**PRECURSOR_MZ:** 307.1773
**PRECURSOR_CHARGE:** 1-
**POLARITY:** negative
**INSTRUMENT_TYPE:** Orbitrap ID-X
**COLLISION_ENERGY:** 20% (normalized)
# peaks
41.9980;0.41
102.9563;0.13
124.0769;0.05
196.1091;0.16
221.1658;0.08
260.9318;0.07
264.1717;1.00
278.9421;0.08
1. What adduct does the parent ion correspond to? [M-H]-
2. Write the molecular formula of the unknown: C15H24N4O3
3. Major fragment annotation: 196.1091 C9H14N3O2-; 124.0769 C7H10NO-; 41.9980 CNO-
4. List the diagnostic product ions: 41.9980 = cyanate
5. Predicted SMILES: CC(C)(C)n1cc(CNC(=O)NCC2CCC2)c(=O)[nH]c1=O
